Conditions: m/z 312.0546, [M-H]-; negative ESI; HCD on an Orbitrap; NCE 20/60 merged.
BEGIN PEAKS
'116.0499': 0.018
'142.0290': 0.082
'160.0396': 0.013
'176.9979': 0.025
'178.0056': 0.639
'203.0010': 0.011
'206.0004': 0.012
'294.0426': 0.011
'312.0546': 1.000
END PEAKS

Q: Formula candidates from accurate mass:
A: C16H12ClN3O2 (+0.2 ppm), C10H17Cl2F4NO (-1.5 ppm), C8H16ClN5O4S (+2.3 ppm); 29 CHNOPSFCl formulas within 5 ppm
Q: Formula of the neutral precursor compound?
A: C16H12ClN3O2
Q: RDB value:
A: 12
Q: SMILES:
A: O=C(NCc1cccnc1)c1c[nH]c2ccc(Cl)cc2c1=O
